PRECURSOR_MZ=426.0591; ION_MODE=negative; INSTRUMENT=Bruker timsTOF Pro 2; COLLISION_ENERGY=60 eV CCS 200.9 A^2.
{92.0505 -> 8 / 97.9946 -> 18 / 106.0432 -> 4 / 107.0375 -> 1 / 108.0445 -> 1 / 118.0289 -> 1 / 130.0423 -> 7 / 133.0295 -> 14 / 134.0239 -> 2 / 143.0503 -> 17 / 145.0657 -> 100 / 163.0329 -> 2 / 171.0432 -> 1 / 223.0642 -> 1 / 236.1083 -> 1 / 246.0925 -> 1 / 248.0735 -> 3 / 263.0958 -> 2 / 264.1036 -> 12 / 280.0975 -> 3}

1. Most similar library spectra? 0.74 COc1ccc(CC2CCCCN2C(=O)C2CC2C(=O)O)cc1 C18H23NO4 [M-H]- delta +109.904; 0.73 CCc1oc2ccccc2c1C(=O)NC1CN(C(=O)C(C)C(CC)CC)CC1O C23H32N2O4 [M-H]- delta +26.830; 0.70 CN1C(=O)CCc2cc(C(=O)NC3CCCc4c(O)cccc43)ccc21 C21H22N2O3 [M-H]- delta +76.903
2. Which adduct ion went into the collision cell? [M-H]-
3. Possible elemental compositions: C20H17N3O4S2 (+0.8 ppm), C23H16F3NS2 (-2.9 ppm), C19H22ClNO4S2 (-3.5 ppm), C16H15ClFN5O6 (-7.3 ppm); 259 CHNOPSFCl formulas within 10 ppm
4. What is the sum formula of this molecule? C20H17N3O4S2
5. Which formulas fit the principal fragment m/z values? 264.1036 C17H14NO2-, 145.0657 C10H9O-, 143.0503 C10H7O-, 97.9946 C3H2N2S-, 92.0505 C6H6N-
6. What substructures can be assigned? amide, sulfonamide, benzene ring, furan, thiazole
7. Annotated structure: CCc1oc2ccccc2c1C(=O)Nc1ccc(S(=O)(=O)Nc2nccs2)cc1
